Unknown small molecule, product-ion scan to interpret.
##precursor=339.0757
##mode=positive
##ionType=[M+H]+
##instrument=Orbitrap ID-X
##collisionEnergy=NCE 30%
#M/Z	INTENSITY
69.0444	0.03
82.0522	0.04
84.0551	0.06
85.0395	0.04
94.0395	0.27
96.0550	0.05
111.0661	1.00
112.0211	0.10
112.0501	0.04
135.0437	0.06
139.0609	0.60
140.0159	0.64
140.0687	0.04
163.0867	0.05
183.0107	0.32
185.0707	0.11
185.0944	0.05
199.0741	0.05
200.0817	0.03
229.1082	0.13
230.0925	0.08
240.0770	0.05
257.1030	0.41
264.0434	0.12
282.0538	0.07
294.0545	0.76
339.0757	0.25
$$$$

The [M+H]+ assignment implies a neutral mass of 339.0757 - 1.0073 = 338.0684 Da.
My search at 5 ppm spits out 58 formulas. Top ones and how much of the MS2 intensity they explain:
C13H14N4O5S -0.2 ppm, 100%
C11H8F2N8O3 -0.9 ppm, 84%
C13H12ClFN6O2 -3.0 ppm, 85%
m/z 140.0159 is explained by C13H14N4O5S as C6H6NOS+; no subformula of C13H12ClFN6O2 matches it.
Highest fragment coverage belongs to C13H14N4O5S, which deviates by -0.2 ppm and has RDBE 9.
Main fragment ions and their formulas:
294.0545 C12H12N3O4S+, loss of formamide (or NH3 + CO) (CH3NO)
183.0107 C8H7O3S+, loss of C5H8N4O2
140.0159 C6H6NOS+, loss of C7H9N3O4
139.0609 C5H7N4O+, loss of C8H8O4S
111.0661 C4H7N4+, loss of C9H8O5S
Conclusion: 4-{[1-(carbamoylmethyl)-1H-pyrazol-4-yl]sulfamoyl}-2-methylbenzoic acid, C13H14N4O5S, Cc1cc(S(=O)(=O)Nc2cnn(CC(N)=O)c2)ccc1C(=O)O.
